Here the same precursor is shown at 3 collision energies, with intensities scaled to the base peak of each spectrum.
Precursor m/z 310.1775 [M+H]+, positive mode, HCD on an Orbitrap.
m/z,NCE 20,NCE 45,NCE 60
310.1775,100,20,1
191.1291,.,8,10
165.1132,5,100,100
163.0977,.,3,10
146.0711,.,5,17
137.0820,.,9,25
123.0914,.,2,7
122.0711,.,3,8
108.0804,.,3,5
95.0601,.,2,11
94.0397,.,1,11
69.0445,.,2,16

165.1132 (C8H13N4+) becomes the base peak at high energy, while 310.1775 (C16H20N7+) holds that role at low energy.
1. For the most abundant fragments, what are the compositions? 165.1132 C8H13N4+; 163.0977 C8H11N4+; 146.0711 C8H8N3+; 137.0820 C6H9N4+; 94.0397 C4H4N3+
2. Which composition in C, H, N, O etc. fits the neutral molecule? C16H19N7
3. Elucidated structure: CCNc1ccnc(N2CCN(c3cccnc3C#N)CC2)n1
